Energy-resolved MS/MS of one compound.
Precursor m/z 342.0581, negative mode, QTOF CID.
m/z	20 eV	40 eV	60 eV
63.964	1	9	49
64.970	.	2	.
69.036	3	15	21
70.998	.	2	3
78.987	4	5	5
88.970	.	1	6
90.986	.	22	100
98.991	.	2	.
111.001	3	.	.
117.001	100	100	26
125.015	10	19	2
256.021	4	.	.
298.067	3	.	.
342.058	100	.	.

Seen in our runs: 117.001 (C4H5O2S-) tops the low-energy scan, 90.986 (C2H3O2S-) tops the high-energy scan.
{"adduct": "[M-H]-", "formula": "C15H18ClNO4S", "smiles": "c1ccc(Cl)c(CN(CC=C)C2CCS(=O)(=O)C2)c1C(=O)O"}
